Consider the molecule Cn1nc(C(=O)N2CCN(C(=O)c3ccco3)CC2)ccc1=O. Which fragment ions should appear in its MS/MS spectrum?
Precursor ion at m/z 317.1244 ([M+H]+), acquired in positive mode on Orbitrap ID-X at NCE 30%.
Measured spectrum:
M (5 to 30%) | 230.090 180.077 58.065 [C3H8N+]
S (over 30%) | 317.123 [C15H17N4O4+] 232.069 [C11H10N3O3+] 155.045 137.034 [C6H5N2O2+] 95.013 [C5H3O2+]
